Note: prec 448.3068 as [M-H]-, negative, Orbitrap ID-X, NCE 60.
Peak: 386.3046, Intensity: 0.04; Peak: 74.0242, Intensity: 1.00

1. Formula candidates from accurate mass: C26H43NO5 (-0.1 ppm), C24H45F2NO2S (+0.4 ppm), C27H39N5O (-3.1 ppm); 14 CHNOPSFCl formulas within 5 ppm
2. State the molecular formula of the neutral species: C26H43NO5
3. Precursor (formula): C26H42NO5-
4. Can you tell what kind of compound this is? Lipids and lipid-like molecules > Steroids and steroid derivatives > Bile acids, alcohols and derivatives
5. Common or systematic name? Glycohyodeoxycholic acid
6. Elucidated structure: CC(CCC(=O)NCC(=O)O)C1CCC2C3CC(O)C4CC(O)CCC4(C)C3CCC12C
